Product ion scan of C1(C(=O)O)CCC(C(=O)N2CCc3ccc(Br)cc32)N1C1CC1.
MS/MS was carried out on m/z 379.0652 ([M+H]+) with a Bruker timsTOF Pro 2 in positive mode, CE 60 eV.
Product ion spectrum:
{68.050, 42%} "C4H6N+"
{70.066, 5%} "C4H8N+"
{79.054, 6%} "C6H7+"
{80.049, 31%} "C5H6N+"
{81.070, 15%} "C6H9+"
{91.054, 7%} "C7H7+"
{93.057, 17%} "C6H7N+"
{94.065, 8%} "C6H8N+"
{108.081, 100%} "C7H10N+"
{110.097, 8%} "C7H12N+"
{117.057, 7%} "C8H7N+"
{118.065, 6%} "C8H8N+"
{119.074, 4%} "C8H9N+"
{126.092, 18%} "C7H12NO+"
{144.080, 3%} "C10H10N+"
{145.053, 10%} "C9H7NO+"
{154.087, 71%} "C8H12NO2+"
{158.095, 2%}
{159.105, 6%} "C11H13N+"
{240.022, 3%}
Ion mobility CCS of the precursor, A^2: 182.3
